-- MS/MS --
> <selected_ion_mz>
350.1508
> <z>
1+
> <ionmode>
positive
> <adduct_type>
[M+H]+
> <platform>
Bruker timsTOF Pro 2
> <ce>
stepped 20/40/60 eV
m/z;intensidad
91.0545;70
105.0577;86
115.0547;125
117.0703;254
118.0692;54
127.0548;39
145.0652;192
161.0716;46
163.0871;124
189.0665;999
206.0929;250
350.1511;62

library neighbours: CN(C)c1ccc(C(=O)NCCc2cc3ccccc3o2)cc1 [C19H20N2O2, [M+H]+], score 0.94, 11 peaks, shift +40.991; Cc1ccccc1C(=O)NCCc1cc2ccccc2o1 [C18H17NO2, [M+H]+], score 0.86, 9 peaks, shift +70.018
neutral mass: 349.1426
formula: C20H19N3O3
precursor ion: C20H20N3O3+
fragments: 206.0929 C10H12N3O2+, 189.0665 C10H9N2O2+, 117.0703 C9H9+
smiles: c12ccccc1cc(CCNC(=O)c1ccc(N3CCNC3=O)cc1)o2
name: N-[2-(1-benzofuran-2-yl)ethyl]-4-(2-oxoimidazolidin-1-yl)benzamide
